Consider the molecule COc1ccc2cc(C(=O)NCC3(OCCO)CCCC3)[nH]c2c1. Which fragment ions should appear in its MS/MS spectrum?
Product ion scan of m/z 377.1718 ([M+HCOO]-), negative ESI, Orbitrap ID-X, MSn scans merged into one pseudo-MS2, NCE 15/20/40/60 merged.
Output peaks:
strong (>30%): 131.0370 [C8H5NO-] 254.1048 269.1283 [C16H17N2O2-] 331.1647 [C18H23N2O4-]
medium (5-30%): 59.0134 [C2H3O2-] 146.0605 [C9H8NO-] 185.0347 [C10H5N2O2-] 316.1413 [C17H20N2O4-]
weak (<5%): 41.9982 [CNO-] 44.9976 61.0291 [C2H5O2-] 144.0449 [C9H6NO-] 187.0503 [C10H7N2O2-] 211.0992 255.1125 [C15H15N2O2-]
